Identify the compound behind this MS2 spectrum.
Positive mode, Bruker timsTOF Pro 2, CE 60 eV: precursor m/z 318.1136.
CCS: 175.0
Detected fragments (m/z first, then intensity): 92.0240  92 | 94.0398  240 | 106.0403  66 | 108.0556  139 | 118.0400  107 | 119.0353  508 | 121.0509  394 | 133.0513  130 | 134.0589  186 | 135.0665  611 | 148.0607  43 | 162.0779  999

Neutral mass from [M+H]+: 318.1136 - 1.0073 = 317.1063 Da.
52 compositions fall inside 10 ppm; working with C13H15N7OS (+1.4 ppm; RDBE 10).
MS2 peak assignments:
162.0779 C7H8N5+, loss of C6H8N2OS
148.0607 C6H6N5+, loss of C7H10N2OS
133.0513 C6H5N4+, loss of C7H11N3OS
121.0509 C5H5N4+, loss of C8H11N3OS
119.0353 C5H3N4+, loss of C8H13N3OS
Possible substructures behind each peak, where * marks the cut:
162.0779 *CN(C)c1ncnc2nc[nH]c12
148.0607 *N(C)c1ncnc2nc[nH]c12
121.0509 *c1ncnc2nc[nH]c12
119.0353 *c1ncnc2nc[nH]c12
In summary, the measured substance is Cc1nc(CNC(=O)CN(C)c2ncnc3nc[nH]c23)cs1, of composition C13H15N7OS.
